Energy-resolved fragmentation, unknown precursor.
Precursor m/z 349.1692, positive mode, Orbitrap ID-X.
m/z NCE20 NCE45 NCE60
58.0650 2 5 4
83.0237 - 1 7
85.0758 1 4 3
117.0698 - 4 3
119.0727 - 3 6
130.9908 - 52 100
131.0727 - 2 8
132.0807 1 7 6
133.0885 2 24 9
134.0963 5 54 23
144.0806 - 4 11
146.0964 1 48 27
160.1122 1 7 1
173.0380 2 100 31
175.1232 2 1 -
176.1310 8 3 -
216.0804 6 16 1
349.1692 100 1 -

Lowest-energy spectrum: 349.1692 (C17H25N4O2S+) on top. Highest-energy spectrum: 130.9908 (C3H3N2O2S+) on top.
Determine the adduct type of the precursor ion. [M+H]+
Give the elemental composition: C17H24N4O2S
Assigned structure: CC(C)n1cc(S(=O)(=O)N2CCN(C)CC2c2ccccc2)cn1
